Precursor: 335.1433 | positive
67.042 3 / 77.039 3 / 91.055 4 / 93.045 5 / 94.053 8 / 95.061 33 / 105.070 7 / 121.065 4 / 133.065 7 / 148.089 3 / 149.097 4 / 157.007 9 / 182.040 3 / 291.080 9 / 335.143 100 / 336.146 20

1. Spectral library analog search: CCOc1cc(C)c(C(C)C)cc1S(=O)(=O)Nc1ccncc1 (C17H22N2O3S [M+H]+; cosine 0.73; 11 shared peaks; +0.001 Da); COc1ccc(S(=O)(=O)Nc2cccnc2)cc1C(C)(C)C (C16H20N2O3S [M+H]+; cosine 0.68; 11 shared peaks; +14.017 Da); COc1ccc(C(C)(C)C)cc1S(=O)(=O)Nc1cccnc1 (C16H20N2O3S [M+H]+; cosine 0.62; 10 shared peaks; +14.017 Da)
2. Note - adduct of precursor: [M+H]+
3. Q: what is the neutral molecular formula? C17H22N2O3S
4. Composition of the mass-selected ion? C17H23N2O3S+
5. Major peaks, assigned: 291.080 C14H15N2O3S+; 157.007 C5H5N2O2S+; 149.097 C10H13O+; 105.070 C8H9+; 95.061 C5H7N2+; 94.053 C5H6N2+; 93.045 C5H5N2+; 91.055 C7H7+
6. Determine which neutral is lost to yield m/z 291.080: C3H8
7. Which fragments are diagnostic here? 77.039 = phenyl
8. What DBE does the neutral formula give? 8
9. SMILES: CCOc1ccc(C(C)(C)C)cc1S(=O)(=O)Nc1ccncc1
10. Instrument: Bruker timsTOF Pro 2
11. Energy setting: stepped 20/40/60 eV
12. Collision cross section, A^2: 185.7
